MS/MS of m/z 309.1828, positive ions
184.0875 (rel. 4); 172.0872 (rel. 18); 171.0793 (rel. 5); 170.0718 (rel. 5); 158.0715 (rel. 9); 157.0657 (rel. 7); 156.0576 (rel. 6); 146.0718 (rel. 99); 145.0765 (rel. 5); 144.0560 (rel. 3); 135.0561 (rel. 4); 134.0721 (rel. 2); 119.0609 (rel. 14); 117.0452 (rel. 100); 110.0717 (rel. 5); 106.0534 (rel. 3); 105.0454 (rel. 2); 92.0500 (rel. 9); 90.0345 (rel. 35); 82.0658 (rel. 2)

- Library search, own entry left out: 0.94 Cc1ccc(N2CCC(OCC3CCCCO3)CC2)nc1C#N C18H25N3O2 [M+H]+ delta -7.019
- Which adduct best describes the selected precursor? [M+H]+
- What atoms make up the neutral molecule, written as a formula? C17H20N6
- Annotate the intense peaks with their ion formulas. 172.0872 C10H10N3+; 158.0715 C9H8N3+; 157.0657 C9H7N3+; 146.0718 C8H8N3+; 119.0609 C7H7N2+; 117.0452 C7H5N2+; 92.0500 C6H6N+; 90.0345 C6H4N+
- What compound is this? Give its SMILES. Cc1ccc(N2CCC(N(C)c3cccnn3)CC2)nc1C#N
- Instrument: Bruker timsTOF Pro 2
- Which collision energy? 60 eV
- Collision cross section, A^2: 172.5
